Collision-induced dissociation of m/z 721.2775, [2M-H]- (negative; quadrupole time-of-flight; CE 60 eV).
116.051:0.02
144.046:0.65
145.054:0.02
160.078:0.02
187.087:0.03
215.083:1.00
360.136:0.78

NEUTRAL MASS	361.1426
FORMULA	C21H19N3O3
FRAGMENTS	360.136 C21H18N3O3-, 215.083 C12H11N2O2-, 144.046 C9H6NO-
SMILES	O=C(NCc1cccc(NC(=O)C2CC2)c1)c1cc2ccccc2c(=O)[nH]1
